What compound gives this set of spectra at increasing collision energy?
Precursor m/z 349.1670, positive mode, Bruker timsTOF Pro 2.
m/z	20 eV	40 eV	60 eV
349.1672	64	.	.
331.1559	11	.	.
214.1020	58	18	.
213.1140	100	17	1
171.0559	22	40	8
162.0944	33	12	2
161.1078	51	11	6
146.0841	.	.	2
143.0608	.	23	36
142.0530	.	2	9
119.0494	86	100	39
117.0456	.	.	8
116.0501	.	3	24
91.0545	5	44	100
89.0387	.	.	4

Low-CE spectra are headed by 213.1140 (C12H13N4+); high-CE spectra are headed by 91.0545 (C7H7+).
Ionized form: [M+H]+
Major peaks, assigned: 331.1559 C20H19N4O+, 213.1140 C12H13N4+, 171.0559 C10H7N2O+, 161.1078 C10H13N2+, 143.0608 C9H7N2+, 119.0494 C8H7O+, 116.0501 C8H6N+, 91.0545 C7H7+
Elemental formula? C20H20N4O2
In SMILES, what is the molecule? C(CNC(=O)c1cccc(C)c1)NC(=O)c1cccc(-n2cccn2)c1
